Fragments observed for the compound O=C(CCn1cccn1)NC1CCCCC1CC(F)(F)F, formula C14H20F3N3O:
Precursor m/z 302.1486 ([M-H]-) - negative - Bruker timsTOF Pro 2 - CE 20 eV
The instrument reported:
mz,intensity
302.148,9
282.143,100
262.136,38
140.088,15
67.030,69
